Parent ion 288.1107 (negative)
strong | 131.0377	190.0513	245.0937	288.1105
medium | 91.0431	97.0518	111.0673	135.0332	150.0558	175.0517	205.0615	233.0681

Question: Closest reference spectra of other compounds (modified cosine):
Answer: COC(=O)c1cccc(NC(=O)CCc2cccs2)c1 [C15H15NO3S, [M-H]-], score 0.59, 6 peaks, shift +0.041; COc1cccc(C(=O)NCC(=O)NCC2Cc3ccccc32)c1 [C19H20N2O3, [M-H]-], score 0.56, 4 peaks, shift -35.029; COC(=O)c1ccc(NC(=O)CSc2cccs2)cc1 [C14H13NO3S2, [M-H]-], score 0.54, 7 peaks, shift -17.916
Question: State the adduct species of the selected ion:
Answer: [M-H]-
Question: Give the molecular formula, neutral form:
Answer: C13H15N5O3
Question: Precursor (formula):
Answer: C13H14N5O3-
Question: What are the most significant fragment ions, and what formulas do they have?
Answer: 190.0513 C10H8NO3-; 150.0558 C8H8NO2-; 135.0332 C5H3N4O-; 97.0518 C3H5N4-; 91.0431 C6H5N-
Question: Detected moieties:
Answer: ester, amide, methoxy, benzene ring
Question: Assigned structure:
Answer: CCc1nnnn1CC(=O)Nc1ccc(C(=O)OC)cc1
Question: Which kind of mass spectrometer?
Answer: Bruker timsTOF Pro 2
Question: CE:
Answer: stepped 20/40/60 eV
Question: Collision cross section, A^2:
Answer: 170.0
